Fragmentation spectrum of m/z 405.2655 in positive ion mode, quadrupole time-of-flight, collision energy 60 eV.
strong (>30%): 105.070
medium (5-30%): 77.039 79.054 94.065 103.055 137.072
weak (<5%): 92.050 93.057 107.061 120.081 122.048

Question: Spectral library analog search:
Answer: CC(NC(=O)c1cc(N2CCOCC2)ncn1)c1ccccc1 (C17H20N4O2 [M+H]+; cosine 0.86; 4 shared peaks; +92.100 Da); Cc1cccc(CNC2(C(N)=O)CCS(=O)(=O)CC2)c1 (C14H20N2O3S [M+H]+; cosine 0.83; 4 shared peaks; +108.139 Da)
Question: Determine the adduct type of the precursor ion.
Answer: [M+H]+
Question: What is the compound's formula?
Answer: C25H32N4O
Question: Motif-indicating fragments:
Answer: 77.039 = phenyl
Question: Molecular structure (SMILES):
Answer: Cc1ccccc1CN(Cc1cccnc1)C(=O)c1cc(C(C)C)n(C(C)(C)C)n1
